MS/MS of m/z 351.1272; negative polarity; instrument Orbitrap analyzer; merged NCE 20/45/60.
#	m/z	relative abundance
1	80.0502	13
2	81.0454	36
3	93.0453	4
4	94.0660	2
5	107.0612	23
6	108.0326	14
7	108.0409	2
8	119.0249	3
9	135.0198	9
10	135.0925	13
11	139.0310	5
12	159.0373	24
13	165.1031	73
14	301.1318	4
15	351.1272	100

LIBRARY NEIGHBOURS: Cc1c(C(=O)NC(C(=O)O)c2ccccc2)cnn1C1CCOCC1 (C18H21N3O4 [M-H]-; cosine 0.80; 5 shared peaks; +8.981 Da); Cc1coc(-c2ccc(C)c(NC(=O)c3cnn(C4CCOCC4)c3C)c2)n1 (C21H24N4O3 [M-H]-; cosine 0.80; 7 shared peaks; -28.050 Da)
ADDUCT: [M-H]-
FORMULA: C16H18F2N4O3
FRAGMENTS: 165.1031 C9H13N2O-, 159.0373 C6H5F2N2O-, 81.0454 C4H5N2-
SMILES: Cc1c(C(=O)Nc2ccc(OC(F)F)nc2)cnn1C1CCOCC1
